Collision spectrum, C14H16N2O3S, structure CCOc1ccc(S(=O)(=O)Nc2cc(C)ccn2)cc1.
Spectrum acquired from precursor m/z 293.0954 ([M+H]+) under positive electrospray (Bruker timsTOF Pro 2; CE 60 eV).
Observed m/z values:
77.0387 <21> 80.0495 <100> 81.0334 <10> 81.0571 <34> 91.0542 <13> 108.0685 <18> 109.0288 <9> 170.0841 <14>
